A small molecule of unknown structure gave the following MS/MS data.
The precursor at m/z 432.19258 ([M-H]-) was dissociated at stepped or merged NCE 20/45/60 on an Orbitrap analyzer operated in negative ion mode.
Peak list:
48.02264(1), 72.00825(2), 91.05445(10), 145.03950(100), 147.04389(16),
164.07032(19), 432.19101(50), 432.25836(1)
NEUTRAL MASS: 433.2002
PRECURSOR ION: C25H26N3O4-
FORMULA: C25H27N3O4
GROUPS: carboxylic acid; amide; benzene ring; pyrimidine
SMILES: c12ccccc1c(=O)n(CC1CCC(C(=O)NC(Cc3ccccc3)C(=O)O)CC1)cn2
